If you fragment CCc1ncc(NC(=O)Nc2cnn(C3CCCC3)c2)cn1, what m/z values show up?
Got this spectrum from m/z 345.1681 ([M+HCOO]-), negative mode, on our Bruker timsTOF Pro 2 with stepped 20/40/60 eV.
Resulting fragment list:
[107.0494,0.18]; [122.0716,1.00]; [299.1625,0.41]
Ion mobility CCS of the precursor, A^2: 265.7
